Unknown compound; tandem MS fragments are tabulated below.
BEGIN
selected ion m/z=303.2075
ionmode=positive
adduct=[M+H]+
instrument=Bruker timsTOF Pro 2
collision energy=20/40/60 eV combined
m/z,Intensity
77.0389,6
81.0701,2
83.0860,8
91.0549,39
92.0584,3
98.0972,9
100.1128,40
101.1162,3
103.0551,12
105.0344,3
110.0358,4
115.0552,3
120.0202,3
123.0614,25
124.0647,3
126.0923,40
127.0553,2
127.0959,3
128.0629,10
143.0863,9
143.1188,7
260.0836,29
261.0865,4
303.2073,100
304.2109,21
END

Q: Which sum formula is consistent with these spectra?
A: C18H26N2O2
Q: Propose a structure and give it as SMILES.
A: O=C(NC1CC(CO)(c2ccccc2)C1)N1CCCCCC1
